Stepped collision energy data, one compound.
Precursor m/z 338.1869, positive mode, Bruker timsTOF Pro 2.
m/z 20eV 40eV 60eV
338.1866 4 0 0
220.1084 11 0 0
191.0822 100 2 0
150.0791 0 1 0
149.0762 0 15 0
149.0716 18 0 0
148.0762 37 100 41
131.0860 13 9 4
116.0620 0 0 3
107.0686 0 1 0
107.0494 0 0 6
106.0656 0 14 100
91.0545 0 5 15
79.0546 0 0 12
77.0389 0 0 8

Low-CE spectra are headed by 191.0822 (C10H11N2O2+); high-CE spectra are headed by 106.0656 (C7H8N+).
Precursor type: [M+H]+. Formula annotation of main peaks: 220.1084 C11H14N3O2+; 191.0822 C10H11N2O2+; 149.0716 C8H9N2O+; 148.0762 C9H10NO+; 131.0860 C10H11+; 106.0656 C7H8N+; 91.0545 C7H7+; 79.0546 C6H7+. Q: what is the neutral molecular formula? C20H23N3O2. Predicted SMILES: O=C(C)Nc1cccc(CNC(=O)N2CC(C)C2c2ccccc2)c1. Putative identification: N-[(3-acetamidophenyl)methyl]-3-methyl-2-phenylazetidine-1-carboxamide.
